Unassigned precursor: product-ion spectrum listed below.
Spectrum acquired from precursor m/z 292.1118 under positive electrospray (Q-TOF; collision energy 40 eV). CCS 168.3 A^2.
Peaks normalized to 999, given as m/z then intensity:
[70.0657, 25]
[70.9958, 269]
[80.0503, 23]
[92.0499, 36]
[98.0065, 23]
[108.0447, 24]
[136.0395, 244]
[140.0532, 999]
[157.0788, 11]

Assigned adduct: [M+H]+. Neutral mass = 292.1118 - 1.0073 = 291.1045 Da.
Mass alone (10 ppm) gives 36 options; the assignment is C14H17N3O2S, error +1.3 ppm, RDBE 8.
Major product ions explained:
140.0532 C7H10NS+, loss of C7H8N2O2
136.0395 C7H6NO2+, loss of C7H12N2S
92.0499 C6H6N+, loss of C8H12N2O2S
Annotation: Cc1cc(=O)c(C(=O)NCc2csc(C(C)C)n2)c[nH]1, C14H17N3O2S
